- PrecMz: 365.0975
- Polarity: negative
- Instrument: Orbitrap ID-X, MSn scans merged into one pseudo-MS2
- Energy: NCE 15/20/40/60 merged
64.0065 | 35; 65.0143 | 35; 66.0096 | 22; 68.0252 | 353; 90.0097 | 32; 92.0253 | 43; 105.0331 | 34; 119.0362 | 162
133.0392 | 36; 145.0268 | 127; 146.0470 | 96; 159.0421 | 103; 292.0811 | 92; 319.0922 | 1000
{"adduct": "[M+HCOO]-", "formula": "C14H11F3N6", "rdbe": "11", "groups": "benzene ring, pyrimidine, trifluoromethyl", "smiles": "c1(C(F)(F)F)cccc(CNc2cc(-n3cncn3)ncn2)c1"}
